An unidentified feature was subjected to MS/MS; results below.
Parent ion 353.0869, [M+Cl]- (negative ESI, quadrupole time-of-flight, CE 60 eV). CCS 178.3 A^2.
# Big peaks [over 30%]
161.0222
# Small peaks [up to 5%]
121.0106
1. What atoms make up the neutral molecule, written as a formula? C14H17F3N2O3
2. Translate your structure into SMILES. O=C(NCCOc1ccc(C(F)(F)F)cc1)C1CC(O)CN1
